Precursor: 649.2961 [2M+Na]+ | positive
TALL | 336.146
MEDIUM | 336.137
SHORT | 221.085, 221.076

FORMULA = C16H19N5O2
RDBE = 10
INSTRUMENT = Bruker timsTOF Pro 2
COLLISION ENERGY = 40 eV
CCS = 239.1
